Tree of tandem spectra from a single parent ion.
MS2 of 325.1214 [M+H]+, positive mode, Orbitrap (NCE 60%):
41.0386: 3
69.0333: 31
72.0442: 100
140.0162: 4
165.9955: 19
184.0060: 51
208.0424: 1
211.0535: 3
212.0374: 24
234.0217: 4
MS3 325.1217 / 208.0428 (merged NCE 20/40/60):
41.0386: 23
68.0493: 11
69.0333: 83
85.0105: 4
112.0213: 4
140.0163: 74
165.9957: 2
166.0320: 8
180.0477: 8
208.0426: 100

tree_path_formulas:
C15H21N2O4S+, minus C5H11NO2 gives C10H10NO2S+
formula: C15H20N2O4S
smiles: CCOC(=O)c1c(NC(=O)C2CC2)sc(C(=O)N(C)C)c1C
